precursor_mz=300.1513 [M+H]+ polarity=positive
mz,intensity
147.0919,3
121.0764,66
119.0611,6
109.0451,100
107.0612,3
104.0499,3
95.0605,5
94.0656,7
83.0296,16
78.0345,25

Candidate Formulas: C11H26ClN3O2S (+2.0 ppm), C17H18FN3O (+2.1 ppm), C7H19F2N9S (-4.0 ppm), C14H22FN3OS (-9.2 ppm); 25 CHNOPSFCl formulas within 10 ppm
Formula: C17H18FN3O
Fragments: 121.0764 C7H9N2+, 109.0451 C7H6F+, 94.0656 C6H8N+
Diagnostic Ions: 109.0451 = fluorobenzyl
Groups: amide; benzene ring; pyridine; piperazine; aryl fluoride
Smiles: c1ccc(F)cc1CC(=O)N1CCN(c2ccccn2)CC1
Instrument: Bruker timsTOF Pro 2
Collision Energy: 60 eV
Ccs: 160.5
